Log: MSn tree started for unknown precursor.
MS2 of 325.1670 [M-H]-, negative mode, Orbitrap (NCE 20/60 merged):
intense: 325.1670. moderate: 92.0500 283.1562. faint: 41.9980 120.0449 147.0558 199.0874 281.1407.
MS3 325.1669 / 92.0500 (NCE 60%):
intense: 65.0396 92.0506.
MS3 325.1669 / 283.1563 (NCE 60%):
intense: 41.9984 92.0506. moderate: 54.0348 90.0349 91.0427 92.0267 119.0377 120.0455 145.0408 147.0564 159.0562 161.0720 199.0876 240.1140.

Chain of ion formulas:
C18H21N4O2-, minus C12H15N3O2 gives C6H6N-
C18H21N4O2-, minus C2H2O gives C16H19N4O-
- Deduce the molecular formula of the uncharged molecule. C18H22N4O2
- Write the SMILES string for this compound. C(=O)(c1ccc(NC(C)=O)cc1)N1CCCC(c2cnn(C)c2)C1
